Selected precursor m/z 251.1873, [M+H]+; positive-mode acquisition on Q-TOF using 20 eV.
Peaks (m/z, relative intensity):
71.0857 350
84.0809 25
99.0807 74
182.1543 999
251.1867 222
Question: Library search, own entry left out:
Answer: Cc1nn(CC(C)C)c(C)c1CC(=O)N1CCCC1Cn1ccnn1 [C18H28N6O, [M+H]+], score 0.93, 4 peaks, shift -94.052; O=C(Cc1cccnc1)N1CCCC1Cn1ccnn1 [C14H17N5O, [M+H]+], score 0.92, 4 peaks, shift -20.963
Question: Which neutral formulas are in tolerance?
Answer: C13H22N4O (+2.6 ppm), C11H27N2O2P (-4.0 ppm), C12H26O5 (+8.0 ppm); 5 CHNOPSFCl formulas within 10 ppm
Question: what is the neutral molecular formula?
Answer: C13H22N4O
Question: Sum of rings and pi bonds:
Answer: 5
Question: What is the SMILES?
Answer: CCC(C)(C)C(=O)N1CCCC(n2cncn2)C1
Question: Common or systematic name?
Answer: 2,2-dimethyl-1-[3-(1H-1,2,4-triazol-1-yl)piperidin-1-yl]butan-1-one
